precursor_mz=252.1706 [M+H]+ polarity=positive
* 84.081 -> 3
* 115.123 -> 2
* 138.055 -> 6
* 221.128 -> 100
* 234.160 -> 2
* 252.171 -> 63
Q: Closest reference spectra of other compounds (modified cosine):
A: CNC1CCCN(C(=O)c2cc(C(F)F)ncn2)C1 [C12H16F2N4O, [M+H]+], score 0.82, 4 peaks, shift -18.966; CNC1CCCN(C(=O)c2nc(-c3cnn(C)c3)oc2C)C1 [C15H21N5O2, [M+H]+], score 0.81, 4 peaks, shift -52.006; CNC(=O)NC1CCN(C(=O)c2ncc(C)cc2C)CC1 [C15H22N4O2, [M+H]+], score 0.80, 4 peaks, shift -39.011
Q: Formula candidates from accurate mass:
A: C13H21N3O2 (-0.2 ppm), C8H22ClN7 (+3.2 ppm), C10H22FN3O3 (-4.8 ppm)
Q: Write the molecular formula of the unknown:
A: C13H21N3O2
Q: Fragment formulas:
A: 221.128 C12H17N2O2+, 138.055 C7H8NO2+, 84.081 C5H10N+
Q: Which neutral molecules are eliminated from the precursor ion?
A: CH5N (methylamine) to 221.128
Q: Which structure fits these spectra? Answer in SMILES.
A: CNCC1CCCN1C(=O)CCc1cc(C)on1
Q: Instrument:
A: Orbitrap ID-X
Q: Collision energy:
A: NCE 20%
